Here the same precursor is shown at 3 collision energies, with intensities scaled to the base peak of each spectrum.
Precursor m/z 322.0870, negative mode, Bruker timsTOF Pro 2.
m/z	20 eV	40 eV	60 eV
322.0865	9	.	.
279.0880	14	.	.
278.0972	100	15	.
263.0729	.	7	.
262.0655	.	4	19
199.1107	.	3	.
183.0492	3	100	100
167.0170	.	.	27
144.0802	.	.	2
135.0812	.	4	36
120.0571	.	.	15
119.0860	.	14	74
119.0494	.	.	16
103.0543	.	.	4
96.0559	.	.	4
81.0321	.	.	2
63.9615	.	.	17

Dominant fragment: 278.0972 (C13H16N3O2S-) at low energy, 183.0492 (C9H11O2S-) at high energy.
Q: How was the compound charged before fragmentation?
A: [M-H]-
Q: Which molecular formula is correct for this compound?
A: C14H17N3O4S
Q: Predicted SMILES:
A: CC(C)c1cccc(S(=O)(=O)Nc2cnn(C)c2C(=O)O)c1
Q: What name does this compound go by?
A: 1-methyl-4-[3-(propan-2-yl)benzenesulfonamido]-1H-pyrazole-5-carboxylic acid
